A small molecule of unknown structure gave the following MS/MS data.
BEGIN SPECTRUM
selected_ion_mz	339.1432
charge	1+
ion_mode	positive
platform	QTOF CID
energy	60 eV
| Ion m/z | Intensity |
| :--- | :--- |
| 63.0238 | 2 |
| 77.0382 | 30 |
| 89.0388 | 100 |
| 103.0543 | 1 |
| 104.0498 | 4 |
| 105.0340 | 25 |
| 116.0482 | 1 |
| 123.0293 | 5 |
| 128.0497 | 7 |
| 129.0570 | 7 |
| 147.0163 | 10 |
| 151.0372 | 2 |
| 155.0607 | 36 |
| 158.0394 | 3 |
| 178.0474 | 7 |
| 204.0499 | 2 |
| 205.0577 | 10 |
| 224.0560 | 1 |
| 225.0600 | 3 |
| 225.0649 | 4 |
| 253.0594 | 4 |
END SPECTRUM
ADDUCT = [M+H]+
FORMULA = C16H17F3N4O
SMILES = O=C(c1ccc(Cn2ccc(C(F)(F)F)n2)cc1)N1CCNCC1
